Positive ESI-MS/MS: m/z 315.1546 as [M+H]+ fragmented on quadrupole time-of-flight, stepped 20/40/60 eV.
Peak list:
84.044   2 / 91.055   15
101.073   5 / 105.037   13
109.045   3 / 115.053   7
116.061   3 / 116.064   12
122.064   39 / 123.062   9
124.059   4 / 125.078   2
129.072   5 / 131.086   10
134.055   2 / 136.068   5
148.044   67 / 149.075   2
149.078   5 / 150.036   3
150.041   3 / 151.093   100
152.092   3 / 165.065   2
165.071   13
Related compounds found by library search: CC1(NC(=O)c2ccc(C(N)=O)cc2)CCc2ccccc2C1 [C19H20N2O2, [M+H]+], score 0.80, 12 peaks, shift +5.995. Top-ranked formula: C15H23FN2O2S. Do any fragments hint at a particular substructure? 109.045 = fluorobenzyl. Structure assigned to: 1-[1-(4-fluoro-3,5-dimethylphenyl)ethyl]-3-(1-methanesulfinylpropan-2-yl)urea. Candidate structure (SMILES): c1(C)cc(C(C)NC(=O)NC(C)CS(C)=O)cc(C)c1F.
